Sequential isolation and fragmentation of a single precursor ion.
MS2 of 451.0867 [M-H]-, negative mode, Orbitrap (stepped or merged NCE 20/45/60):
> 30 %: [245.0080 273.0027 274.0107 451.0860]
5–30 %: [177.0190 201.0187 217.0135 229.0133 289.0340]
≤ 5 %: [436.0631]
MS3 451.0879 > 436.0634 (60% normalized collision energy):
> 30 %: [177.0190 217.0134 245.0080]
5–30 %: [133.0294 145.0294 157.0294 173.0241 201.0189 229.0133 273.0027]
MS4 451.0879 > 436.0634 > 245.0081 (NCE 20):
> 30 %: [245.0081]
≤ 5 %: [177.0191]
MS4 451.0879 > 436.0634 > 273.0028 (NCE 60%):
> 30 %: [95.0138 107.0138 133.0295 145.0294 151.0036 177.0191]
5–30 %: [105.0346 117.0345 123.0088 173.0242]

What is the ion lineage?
C20H19O12- -(CH3)-> C19H16O12- -(C7H11O6)-> C12H5O6-
C20H19O12- -(CH3)-> C19H16O12- -(C6H11O5)-> C13H5O7-
Question: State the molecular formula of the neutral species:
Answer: C20H20O12
Question: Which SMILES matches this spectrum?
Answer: COc1c(OC2OC(CO)C(O)C(O)C2O)cc(O)c2c(=O)c3c(O)ccc(O)c3oc12
